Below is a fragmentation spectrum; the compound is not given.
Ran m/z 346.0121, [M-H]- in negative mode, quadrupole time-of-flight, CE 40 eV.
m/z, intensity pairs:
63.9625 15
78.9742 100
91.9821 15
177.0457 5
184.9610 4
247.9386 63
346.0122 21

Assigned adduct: [M-H]-. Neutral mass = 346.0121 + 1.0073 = 347.0194 Da.
The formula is C13H18BrNO3S (+0.9 ppm, RDBE 5).
Proposed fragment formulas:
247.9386 C7H7BrNO2S-, loss of C6H10O
177.0457 C6H11NO3S-, loss of C7H6Br
91.9821 CH2NO2S-, loss of C12H15BrO
78.9742 HNO2S-, loss of C13H16BrO
63.9625 O2S-, loss of C13H17BrNO
Our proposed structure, O=S(=O)(Cc1ccc(Br)cc1)NCC1CCCC1O, matches the formula C13H18BrNO3S.
